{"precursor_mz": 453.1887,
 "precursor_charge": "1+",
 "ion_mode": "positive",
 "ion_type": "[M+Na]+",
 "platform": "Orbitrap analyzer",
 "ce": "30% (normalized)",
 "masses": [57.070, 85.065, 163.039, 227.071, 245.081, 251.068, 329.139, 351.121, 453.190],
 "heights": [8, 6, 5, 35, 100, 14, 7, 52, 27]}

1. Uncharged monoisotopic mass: 430.1992
2. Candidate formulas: C24H30O7 (+0.8 ppm), C13H26F4N10S (-0.9 ppm), C13H23F5N10O (+4.3 ppm); 72 CHNOPSFCl formulas within 5 ppm
3. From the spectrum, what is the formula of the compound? C24H30O7
4. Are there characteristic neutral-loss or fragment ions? 57.070 = butyl cation
5. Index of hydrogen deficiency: 10
6. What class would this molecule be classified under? Pyranocoumarins
7. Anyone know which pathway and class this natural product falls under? Shikimates and Phenylpropanoids > Coumarins > Pyranocoumarins
8. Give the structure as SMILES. CC(C)CC(=O)OC1c2c(ccc3ccc(=O)oc23)OC(C)(C)C1OC(=O)CC(C)C
9. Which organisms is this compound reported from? Glehnia littoralis
